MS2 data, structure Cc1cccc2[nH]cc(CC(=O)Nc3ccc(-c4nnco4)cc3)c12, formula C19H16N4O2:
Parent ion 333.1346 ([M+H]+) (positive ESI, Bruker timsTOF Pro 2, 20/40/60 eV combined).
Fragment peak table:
120.0451	15,
143.0738	5,
144.0817	100,
146.0242	15,
162.0667	10,
188.0464	17,
333.1357	19
